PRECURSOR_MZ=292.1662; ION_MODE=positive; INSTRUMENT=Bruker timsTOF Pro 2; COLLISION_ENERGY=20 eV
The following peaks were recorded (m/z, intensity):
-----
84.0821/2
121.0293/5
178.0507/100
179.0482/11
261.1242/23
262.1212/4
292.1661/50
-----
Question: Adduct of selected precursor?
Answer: [M+H]+
Question: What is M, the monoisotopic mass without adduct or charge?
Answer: 291.1583
Question: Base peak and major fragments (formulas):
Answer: 261.1242 C14H17N2O3+, 178.0507 C9H8NO3+, 121.0293 C7H5O2+
Question: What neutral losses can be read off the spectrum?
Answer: CH5N (methylamine) to 261.1242
Question: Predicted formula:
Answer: C15H21N3O3
Question: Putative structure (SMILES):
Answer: CNC1CCCN(C(=O)c2ccc(OCC(N)=O)cc2)C1
